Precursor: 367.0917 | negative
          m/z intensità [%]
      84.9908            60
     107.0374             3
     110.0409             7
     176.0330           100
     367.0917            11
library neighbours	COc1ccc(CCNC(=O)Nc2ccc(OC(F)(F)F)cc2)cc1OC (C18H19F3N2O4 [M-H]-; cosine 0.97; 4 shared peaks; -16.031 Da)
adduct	[M-H]-
formula	C17H15F3N2O4
fragments	176.0330 C7H5F3NO-; 107.0374 C6H5NO-; 84.9908 CF3O-
smiles	O=C(NCCc1ccc2c(c1)OCO2)Nc1ccc(OC(F)(F)F)cc1
instrument	Bruker timsTOF Pro 2
collision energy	20/40/60 eV combined
ccs	187.1
